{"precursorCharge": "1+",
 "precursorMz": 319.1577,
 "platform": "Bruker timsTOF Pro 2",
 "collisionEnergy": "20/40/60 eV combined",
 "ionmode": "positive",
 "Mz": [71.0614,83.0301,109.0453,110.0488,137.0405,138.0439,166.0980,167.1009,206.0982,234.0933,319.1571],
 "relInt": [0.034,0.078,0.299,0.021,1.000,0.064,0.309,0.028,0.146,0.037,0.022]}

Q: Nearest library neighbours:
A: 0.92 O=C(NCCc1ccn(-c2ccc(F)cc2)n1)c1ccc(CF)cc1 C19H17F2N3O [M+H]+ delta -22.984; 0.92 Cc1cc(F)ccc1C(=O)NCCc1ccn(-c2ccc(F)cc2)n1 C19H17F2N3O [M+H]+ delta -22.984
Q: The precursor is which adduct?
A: [M+H]+
Q: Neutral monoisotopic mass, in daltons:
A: 318.1492
Q: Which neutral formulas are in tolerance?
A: C16H22N4OS (-3.2 ppm), C16H28ClO2P (-3.5 ppm), C16H19FN4O2 (+3.8 ppm), C12H24F2O7 (+4.4 ppm), C13H23ClF4N2 (+5.8 ppm); 36 CHNOPSFCl formulas within 10 ppm
Q: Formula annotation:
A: C16H19FN4O2
Q: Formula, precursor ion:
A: C16H20FN4O2+
Q: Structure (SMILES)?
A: c1(N(C)C)noc(C2CCCN2C(=O)c2cc(C)ccc2F)n1
